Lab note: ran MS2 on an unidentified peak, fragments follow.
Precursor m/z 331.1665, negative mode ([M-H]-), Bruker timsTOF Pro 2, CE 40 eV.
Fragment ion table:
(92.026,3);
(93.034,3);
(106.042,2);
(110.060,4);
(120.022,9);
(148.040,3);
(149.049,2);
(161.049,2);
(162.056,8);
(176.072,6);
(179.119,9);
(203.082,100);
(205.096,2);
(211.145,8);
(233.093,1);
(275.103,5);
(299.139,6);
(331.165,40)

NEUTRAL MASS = 332.1736
FRAGMENTS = 299.139 C17H19N2O3-, 275.103 C14H15N2O4-, 211.145 C11H19N2O2-, 203.082 C11H11N2O2-, 179.119 C10H15N2O-, 176.072 C10H10NO2-, 162.056 C9H8NO2-, 120.022 C7H4O2-
NEUTRAL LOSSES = CH4O (methanol) to 299.139
FORMULA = C18H24N2O4
GROUPS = amide; phenol; methoxy; benzene ring; piperazine
SMILES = COC(C)(C(=O)N1CCN(C(=O)c2ccc(O)cc2)CC1)C1CC1
